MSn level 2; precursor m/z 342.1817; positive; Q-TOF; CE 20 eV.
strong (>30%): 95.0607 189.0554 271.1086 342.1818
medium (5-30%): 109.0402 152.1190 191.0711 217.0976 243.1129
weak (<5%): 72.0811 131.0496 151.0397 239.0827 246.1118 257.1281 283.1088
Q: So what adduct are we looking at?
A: [M+H]+
Q: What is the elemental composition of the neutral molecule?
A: C19H23N3O3
Q: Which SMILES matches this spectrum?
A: n1cc(CN(C(=O)C2=Cc3cccc(OC)c3OC2)C(C)C)cn1C
Q: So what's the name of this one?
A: 8-methoxy-N-[(1-methyl-1H-pyrazol-4-yl)methyl]-N-(propan-2-yl)-2H-chromene-3-carboxamide
